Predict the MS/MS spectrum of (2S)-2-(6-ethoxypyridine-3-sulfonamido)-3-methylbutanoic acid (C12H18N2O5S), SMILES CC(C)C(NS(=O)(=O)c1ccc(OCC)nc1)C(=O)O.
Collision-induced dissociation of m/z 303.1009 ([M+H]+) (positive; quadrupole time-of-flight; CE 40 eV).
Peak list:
LARGE: 95.0366 / 229.0648 / 160.0062
MEDIUM: 109.0758 / 175.0176 / 94.0291 / 137.1083 / 72.0811 / 157.9932 / 165.1025 / 77.0259 / 96.0445
SMALL: 275.0719 / 231.0616 / 78.0331 / 66.0334 / 147.0938 / 182.0001 / 110.0237 / 112.0398
Ion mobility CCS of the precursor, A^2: 169.0
